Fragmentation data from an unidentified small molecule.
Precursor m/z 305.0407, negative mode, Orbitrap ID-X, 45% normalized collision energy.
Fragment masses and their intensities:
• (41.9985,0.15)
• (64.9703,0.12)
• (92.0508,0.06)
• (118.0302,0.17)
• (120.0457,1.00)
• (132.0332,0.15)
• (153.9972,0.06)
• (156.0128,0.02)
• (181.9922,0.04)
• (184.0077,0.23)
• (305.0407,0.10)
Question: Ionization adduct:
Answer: [M-H]-
Question: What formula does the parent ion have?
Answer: C14H10FN2O3S-
Question: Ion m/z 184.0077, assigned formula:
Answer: C7H6NO3S-
Question: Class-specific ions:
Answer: 41.9985 = cyanate
Question: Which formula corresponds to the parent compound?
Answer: C14H11FN2O3S
Question: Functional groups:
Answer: sulfonamide, urea, benzene ring, aryl fluoride
Question: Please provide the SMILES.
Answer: O=C1Nc2ccccc2S(=O)(=O)N1Cc1ccc(F)cc1
